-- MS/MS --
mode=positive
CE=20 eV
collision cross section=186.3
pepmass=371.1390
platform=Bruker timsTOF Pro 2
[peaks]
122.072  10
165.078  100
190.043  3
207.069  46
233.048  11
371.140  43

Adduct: [M+H]+
Neutral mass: 370.1309
What's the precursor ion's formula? C18H20ClN6O+
Annotate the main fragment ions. 233.048 C12H10ClN2O+, 207.069 C11H12ClN2+, 165.078 C7H9N4O+
What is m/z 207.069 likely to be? C11H12ClN2+
Precursor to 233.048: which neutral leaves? C6H10N4
Molecular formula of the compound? C18H19ClN6O
Rings/DBs: 12
Substructure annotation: urea; benzene ring; indole; aryl chloride
Canonical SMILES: O=C(NCc1nc(C2CC2)n[nH]1)N1CCn2c(cc3c(Cl)cccc32)C1
